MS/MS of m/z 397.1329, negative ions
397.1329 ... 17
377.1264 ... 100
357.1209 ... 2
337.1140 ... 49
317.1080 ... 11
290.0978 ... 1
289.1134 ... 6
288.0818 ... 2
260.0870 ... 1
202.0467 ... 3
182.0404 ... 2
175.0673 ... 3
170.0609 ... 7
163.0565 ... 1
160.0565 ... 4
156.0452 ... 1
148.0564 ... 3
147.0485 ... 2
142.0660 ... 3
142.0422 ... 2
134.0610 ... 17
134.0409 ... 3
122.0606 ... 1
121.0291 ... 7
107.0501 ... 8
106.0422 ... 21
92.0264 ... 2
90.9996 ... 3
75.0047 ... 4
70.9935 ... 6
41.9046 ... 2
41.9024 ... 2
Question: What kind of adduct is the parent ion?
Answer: [M-H]-
Question: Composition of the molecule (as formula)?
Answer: C20H19F5N2O
Question: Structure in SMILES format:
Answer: Fc1ccc2c(CCNCc3cccc(OCC(F)(F)C(F)F)c3)c[nH]c2c1
Question: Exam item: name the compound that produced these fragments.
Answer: Idalopirdine
Question: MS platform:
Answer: Orbitrap ID-X, MSn scans merged into one pseudo-MS2
Question: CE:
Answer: NCE 20/30/40/60 merged
